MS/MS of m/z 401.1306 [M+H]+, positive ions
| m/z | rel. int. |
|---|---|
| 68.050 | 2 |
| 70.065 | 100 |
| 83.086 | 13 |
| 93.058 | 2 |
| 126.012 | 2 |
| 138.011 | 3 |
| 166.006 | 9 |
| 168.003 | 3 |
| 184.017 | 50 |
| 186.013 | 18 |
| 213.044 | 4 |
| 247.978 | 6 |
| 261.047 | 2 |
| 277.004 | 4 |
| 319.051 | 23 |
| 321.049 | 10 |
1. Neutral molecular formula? C18H25ClN2O4S
2. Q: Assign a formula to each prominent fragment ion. 319.051 C12H16ClN2O4S+, 184.017 C8H7ClNO2+, 70.065 C4H8N+
3. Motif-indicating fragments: 70.065 = pyrrolinium (proline/pyrrolidine immonium)
4. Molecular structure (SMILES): O=C(COC1CCCCC1)Nc1ccc(Cl)c(S(=O)(=O)N2CCCC2)c1
5. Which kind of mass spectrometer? Bruker timsTOF Pro 2
6. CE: 40 eV
7. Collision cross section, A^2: 201.0
